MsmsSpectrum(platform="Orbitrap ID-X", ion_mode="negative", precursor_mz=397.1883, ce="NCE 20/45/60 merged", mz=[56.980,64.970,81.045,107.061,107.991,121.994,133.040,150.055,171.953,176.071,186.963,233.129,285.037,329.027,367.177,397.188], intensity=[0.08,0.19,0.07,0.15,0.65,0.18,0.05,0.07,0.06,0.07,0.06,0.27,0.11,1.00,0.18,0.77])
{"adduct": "[M-H]-", "formula": "C21H26N4O4", "groups": "ester; amide; methoxy; aniline nitrogen; benzene ring; piperazine; pyrazole", "smiles": "c1cc(C(=O)OC)ccc1N1CCN(C(=O)c2cn[nH]c2C2CCCO2)C(C)C1"}
